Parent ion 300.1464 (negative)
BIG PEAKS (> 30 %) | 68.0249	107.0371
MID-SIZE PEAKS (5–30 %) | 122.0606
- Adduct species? [M-H]-
- Which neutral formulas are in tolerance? C15H19N5O2 (-0.7 ppm), C7H21ClFN9O (-1.6 ppm), C10H22F3N5S (-3.7 ppm), C12H25F2NO3S (+4.5 ppm); 12 CHNOPSFCl formulas within 5 ppm
- Predicted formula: C15H19N5O2
- Top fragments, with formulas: 122.0606 C7H8NO-, 68.0249 C2H2N3-
- Compound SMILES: COc1cccc(NC(=O)N2CCCC2Cn2cncn2)c1
- Instrument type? Orbitrap ID-X
- Which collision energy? NCE 60%
